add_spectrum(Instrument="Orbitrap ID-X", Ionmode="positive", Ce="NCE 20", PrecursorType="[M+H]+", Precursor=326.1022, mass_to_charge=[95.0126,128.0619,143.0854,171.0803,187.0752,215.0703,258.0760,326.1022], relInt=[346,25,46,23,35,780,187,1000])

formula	C18H15NO5
smiles	O=C(NCCc1ccc(OC(=O)c2ccco2)cc1)c1ccco1
